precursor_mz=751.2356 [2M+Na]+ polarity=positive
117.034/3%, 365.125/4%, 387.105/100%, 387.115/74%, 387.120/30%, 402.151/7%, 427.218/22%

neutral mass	364.1223
formula	C21H17FN2O3
smiles	C1(NC(=O)c2cc(C)nc3cc(F)ccc23)(C(=O)O)Cc2ccccc2C1
instrument	Bruker timsTOF Pro 2
collision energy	20 eV
ccs	267.9
